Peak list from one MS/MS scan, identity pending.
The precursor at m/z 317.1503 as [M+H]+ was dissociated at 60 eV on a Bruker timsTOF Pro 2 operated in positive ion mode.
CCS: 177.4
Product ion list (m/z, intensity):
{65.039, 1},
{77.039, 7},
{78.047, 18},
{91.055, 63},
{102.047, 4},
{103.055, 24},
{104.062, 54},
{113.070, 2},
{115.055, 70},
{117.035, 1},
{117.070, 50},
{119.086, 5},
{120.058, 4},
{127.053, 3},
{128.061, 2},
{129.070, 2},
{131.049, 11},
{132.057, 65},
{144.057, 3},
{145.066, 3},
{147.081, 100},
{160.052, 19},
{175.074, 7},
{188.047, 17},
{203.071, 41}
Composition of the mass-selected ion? C17H21N2O4+
Propose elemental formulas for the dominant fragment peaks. 203.071 C12H11O3+; 160.052 C10H8O2+; 147.081 C10H11O+; 132.057 C9H8O+; 131.049 C9H7O+; 117.070 C9H9+; 115.055 C9H7+; 77.039 C6H5+
If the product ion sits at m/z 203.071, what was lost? C5H10N2O
Formula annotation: C17H20N2O4
How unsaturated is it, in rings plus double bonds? 9
Present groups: amide, lactam, methoxy, benzene ring, piperazine, furan
Can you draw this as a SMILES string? c12cc(C)cc(OC)c1oc(C(=O)N1CC(=O)NC(C)C1)c2C
